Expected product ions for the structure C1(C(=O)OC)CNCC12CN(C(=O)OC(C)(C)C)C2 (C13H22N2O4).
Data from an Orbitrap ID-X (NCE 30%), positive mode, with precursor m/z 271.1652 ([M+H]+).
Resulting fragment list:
# S (> 30 %)
44.0494 [C2H6N+] 122.0598 [C7H8NO+] 142.0860 [C7H12NO2+] 154.0860 [C8H12NO2+] 215.1025 [C9H15N2O4+]
# M (5–30 %)
57.0697 [C4H9+] 82.0649 [C5H8N+] 94.0649 [C6H8N+] 96.0442 [C5H6NO+] 110.0598 [C6H8NO+] 124.0755 [C7H10NO+] 128.0703 [C6H10NO2+] 139.0864 [C7H11N2O+] 171.1127 [C8H15N2O2+] 183.0763 [C8H11N2O3+] 197.0919 [C9H13N2O3+]
# W (≤ 5 %)
68.0493 [C4H6N+] 111.0914 [C6H11N2+] 140.0704 [C7H10NO2+] 153.1023 [C8H13N2O+]
